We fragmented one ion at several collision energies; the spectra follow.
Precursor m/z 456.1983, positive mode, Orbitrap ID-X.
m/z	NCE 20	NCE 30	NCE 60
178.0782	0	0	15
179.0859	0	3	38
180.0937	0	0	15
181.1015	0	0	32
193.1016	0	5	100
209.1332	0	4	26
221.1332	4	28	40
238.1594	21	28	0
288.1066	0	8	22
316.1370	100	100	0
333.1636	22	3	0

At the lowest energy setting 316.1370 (C18H22NO2S+) is the base peak; at the highest, 193.1016 (C15H13+) is.
1. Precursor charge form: [M+NH4]+
2. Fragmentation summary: 333.1636 C18H25N2O2S+, 316.1370 C18H22NO2S+, 288.1066 C16H18NO2S+, 238.1594 C17H20N+, 221.1332 C17H17+, 209.1332 C16H17+, 193.1016 C15H13+, 181.1015 C14H13+
3. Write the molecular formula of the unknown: C21H30N2O4S2
4. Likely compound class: Biphenyls and derivatives
5. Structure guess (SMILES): CC(CNS(=O)(=O)C(C)C)c1ccc(-c2ccc(CCNS(C)(=O)=O)cc2)cc1
6. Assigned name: Mibampator
